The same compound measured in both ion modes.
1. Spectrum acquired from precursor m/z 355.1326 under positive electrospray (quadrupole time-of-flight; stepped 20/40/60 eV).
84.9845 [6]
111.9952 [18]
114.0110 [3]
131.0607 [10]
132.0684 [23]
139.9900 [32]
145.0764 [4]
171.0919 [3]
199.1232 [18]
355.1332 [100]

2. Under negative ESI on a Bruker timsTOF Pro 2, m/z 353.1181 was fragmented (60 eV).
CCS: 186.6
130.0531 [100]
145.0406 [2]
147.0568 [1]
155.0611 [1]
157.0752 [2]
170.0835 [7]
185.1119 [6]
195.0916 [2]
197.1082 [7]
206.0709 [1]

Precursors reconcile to 354.1253 from 355.1326 as [M+H]+, 354.1254 from 353.1181 as [M-H]-.
{"formula": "C19H19ClN4O", "fragments": "from the [M-H]- precursor, 197.1082 C13H13N2-; 170.0835 C11H10N2-; 130.0531 C8H6N2-", "smiles": "O=C(c1ccncc1Cl)N1CCC(Cc2nc3ccccc3[nH]2)CC1"}
